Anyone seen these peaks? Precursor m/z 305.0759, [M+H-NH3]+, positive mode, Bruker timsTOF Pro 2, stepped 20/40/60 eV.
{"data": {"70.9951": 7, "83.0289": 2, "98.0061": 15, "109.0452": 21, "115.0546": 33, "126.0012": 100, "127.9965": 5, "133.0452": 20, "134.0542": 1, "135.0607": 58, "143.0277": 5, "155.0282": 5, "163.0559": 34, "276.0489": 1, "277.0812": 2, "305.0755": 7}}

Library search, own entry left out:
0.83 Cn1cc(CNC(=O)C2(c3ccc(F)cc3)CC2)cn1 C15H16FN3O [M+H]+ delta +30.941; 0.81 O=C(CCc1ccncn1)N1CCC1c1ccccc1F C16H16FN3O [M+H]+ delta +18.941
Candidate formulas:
C15H16FN3O2S (+1.4 ppm), C20H13F2NO (-4.2 ppm), C9H21ClFN3O4S (+8.2 ppm); 61 CHNOPSFCl formulas within 10 ppm
Write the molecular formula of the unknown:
C15H16FN3O2S
PRECURSOR_FORMULA:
C15H14FN2O2S+
Loss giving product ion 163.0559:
C5H6N2OS
Structure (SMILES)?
Cc1ncsc1C(=O)NCC(Cc1ccc(F)cc1)C(N)=O
